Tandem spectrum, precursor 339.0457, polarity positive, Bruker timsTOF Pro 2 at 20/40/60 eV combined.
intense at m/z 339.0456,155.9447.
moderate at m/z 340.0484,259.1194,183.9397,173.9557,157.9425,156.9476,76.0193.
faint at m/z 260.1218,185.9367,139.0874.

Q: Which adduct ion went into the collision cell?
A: [M+H]+
Q: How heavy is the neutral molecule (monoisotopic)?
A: 338.0378
Q: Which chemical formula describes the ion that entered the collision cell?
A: C13H16BrN4O2+
Q: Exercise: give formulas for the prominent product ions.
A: 259.1194 C13H15N4O2+; 183.9397 C6H3BrNO+; 155.9447 C5H3BrN+; 76.0193 C5H2N+
Q: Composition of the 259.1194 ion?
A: C13H15N4O2+
Q: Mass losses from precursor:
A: BrH (hydrogen bromide) to 259.1194
Q: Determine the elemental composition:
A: C13H15BrN4O2
Q: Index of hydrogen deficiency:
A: 8
Q: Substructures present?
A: amide, urea, pyridine, piperidine, aryl bromide
Q: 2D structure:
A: CN1C(=O)NC2CN(C(=O)c3ncccc3Br)CCC21
Q: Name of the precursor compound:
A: (3aR,7aS)-5-(3-bromopyridine-2-carbonyl)-1-methyl-octahydro-1H-imidazo[4,5-c]pyridin-2-one
